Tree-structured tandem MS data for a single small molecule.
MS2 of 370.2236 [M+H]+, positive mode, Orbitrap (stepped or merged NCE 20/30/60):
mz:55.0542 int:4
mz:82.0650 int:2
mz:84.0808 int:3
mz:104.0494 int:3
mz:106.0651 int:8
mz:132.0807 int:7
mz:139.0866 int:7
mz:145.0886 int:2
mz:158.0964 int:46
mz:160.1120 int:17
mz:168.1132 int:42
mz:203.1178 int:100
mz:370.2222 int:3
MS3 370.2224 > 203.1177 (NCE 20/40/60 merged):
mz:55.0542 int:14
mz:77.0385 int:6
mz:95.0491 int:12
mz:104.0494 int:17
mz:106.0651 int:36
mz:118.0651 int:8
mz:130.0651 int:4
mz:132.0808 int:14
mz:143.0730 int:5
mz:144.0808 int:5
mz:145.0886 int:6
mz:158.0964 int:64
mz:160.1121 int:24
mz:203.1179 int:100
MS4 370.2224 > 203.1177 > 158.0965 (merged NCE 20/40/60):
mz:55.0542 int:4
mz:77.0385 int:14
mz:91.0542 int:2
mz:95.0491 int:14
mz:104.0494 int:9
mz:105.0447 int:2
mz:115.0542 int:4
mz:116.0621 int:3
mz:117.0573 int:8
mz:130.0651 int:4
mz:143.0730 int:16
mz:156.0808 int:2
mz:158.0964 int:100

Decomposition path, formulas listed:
C20H28N5O2+ -(C8H13N3O)-> C12H15N2O+ -(CH3NO)-> C11H12N+
{"formula": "C20H27N5O2", "smiles": "Cc1noc(C2CCCN(C(=O)NCC3CCN(c4ccccc4)C3)C2)n1"}
